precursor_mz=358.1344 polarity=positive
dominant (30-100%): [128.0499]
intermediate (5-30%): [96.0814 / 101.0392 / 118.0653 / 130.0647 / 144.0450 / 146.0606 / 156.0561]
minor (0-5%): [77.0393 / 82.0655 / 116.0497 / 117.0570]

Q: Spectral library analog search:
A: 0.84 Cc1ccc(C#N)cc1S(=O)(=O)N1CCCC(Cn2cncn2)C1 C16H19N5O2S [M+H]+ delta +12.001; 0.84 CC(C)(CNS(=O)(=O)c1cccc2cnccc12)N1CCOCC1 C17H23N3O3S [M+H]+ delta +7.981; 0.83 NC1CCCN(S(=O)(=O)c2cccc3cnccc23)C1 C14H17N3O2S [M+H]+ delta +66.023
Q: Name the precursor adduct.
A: [M+H]+
Q: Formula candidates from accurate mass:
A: C9H21ClFN9OS (+2.5 ppm), C17H19N5O2S (+3.3 ppm), C19H17F2N3O2 (-4.9 ppm), C14H17F2N5O4 (+6.3 ppm); 76 CHNOPSFCl formulas within 10 ppm
Q: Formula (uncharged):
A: C17H19N5O2S
Q: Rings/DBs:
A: 11
Q: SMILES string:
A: O=S(=O)(c1cccc2cnccc12)N1CCCC(Cn2cncn2)C1
Q: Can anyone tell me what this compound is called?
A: 5-({3-[(1H-1,2,4-triazol-1-yl)methyl]piperidin-1-yl}sulfonyl)isoquinoline
Q: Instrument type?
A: Bruker timsTOF Pro 2
Q: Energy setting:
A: 60 eV
Q: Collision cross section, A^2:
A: 180.4
